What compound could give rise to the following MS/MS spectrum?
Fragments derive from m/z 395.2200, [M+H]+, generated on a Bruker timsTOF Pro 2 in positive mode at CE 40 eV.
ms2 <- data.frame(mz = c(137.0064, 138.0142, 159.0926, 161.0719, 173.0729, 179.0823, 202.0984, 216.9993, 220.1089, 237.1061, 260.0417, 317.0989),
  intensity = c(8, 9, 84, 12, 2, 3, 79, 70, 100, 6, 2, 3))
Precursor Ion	C21H27N6O2+
Formula	C21H26N6O2
Smiles	CC(=O)NCC1CCn2ncc(C(=O)NCCc3nc4ccccc4n3C)c2C1
